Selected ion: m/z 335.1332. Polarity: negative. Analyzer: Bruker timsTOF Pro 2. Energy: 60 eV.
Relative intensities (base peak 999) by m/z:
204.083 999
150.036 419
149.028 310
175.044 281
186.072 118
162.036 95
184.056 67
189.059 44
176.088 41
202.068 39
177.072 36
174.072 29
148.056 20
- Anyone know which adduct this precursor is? [M-H]-
- MolecularFormula: C16H18F2N4O2
- What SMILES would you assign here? c1cc(F)cc(F)c1C1(C(=O)NCCc2n[nH]c(=O)[nH]2)CCCC1
- Identify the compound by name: 1-(2,4-difluorophenyl)-N-[2-(5-oxo-4,5-dihydro-1H-1,2,4-triazol-3-yl)ethyl]cyclopentane-1-carboxamide
